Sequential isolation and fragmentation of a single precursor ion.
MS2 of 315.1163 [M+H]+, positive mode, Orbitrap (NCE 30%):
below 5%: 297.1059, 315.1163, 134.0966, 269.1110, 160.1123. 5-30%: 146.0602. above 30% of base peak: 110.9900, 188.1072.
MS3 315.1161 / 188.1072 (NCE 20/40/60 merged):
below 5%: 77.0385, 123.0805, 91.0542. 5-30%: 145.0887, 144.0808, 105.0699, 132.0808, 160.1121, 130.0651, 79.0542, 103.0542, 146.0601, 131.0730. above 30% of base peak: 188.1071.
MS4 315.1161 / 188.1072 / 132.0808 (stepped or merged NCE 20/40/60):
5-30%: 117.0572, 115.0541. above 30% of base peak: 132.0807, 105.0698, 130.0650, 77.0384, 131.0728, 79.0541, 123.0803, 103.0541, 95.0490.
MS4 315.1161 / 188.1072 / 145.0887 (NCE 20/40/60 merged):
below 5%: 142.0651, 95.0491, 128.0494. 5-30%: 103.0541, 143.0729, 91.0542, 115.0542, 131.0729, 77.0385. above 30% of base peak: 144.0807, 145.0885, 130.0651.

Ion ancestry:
C17H19N2O2S+, minus C5H5NOS gives C12H14NO+, minus C3H4O gives C9H10N+
C17H19N2O2S+, minus C5H5NOS gives C12H14NO+, minus C2H3O gives C10H11N+
FORMULA: C17H18N2O2S
SMILES: Cc1cc(C)cc(N2CCC(NC(=O)c3cccs3)C2=O)c1
